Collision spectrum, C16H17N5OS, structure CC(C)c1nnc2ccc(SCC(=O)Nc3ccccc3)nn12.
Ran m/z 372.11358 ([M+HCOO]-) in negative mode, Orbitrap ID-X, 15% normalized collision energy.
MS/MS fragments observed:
161.08252 11
193.05466 3
207.06996 26
252.12457 12
326.10703 100
